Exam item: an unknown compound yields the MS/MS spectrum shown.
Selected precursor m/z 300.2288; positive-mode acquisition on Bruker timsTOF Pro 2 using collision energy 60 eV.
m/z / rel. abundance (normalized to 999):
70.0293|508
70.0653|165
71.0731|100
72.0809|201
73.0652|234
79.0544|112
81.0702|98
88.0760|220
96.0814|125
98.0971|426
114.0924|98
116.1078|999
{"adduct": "[M+H]+", "neutral_mass": "299.2209", "formula": "C15H29N3O3", "rdbe": "3", "groups": "tertiary amine, urea, morpholine", "smiles": "CC1(C)CN(C(=O)NCC(C)(C)N2CCOCC2)CCO1"}
